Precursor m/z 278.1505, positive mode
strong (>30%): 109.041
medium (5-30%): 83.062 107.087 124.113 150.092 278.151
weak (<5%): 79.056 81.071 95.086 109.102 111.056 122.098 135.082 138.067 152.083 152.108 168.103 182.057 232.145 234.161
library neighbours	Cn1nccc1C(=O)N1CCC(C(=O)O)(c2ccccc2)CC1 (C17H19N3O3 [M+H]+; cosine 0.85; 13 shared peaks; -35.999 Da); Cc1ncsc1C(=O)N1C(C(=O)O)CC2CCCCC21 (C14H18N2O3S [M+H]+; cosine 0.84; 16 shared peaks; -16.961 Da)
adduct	[M+H]+
neutral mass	277.1426
formula	C14H19N3O3
fragments	124.113 C8H14N+; 109.041 C5H5N2O+; 83.062 C4H7N2+
smiles	Cn1nccc1C(=O)N1C(C(=O)O)CC2CCCCC21
instrument	Bruker timsTOF Pro 2
collision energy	40 eV
ccs	163.4
